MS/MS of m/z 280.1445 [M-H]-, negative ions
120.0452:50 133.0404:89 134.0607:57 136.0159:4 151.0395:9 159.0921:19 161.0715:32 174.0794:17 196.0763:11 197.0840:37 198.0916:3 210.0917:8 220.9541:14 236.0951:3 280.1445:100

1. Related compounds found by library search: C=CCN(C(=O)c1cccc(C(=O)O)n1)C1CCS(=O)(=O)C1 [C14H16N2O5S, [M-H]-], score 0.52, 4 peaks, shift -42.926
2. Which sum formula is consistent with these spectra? C17H19N3O
3. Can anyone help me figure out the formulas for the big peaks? 197.0840 C13H11NO-; 161.0715 C9H9N2O-; 120.0452 C7H6NO-
4. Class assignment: Amines
5. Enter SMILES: Cc1ccc(N(CC2=NCCN2)c2cccc(O)c2)cc1
6. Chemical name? phentolamine
7. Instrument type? Orbitrap ID-X
8. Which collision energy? NCE 30
